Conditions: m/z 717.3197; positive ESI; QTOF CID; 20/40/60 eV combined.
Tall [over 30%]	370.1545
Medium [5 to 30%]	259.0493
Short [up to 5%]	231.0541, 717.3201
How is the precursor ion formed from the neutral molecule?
[2M+Na]+
Molecular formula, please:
C18H22FN3O3
Translate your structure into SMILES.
NC(=O)CC(NC(=O)c1ccccc1F)C(=O)N1CCCC2(CC2)C1
